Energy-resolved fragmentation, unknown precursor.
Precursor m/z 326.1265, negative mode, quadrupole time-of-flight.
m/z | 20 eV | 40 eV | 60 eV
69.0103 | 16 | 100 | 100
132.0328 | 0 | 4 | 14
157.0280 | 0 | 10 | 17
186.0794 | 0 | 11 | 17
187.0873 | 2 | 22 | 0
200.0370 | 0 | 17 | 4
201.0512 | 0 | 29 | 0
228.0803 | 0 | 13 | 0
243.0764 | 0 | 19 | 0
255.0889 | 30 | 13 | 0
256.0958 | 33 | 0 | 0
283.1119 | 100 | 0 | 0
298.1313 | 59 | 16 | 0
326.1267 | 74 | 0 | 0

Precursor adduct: [M-H]-
What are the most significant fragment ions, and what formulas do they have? 298.1313 C15H16N5O2-; 187.0873 C11H11N2O-; 69.0103 C2HN2O-
What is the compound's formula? C16H17N5O3
Annotated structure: CN(Cc1ncon1)C(=O)c1ccc2c(c1)[nH]c(=O)n2CC1CC1
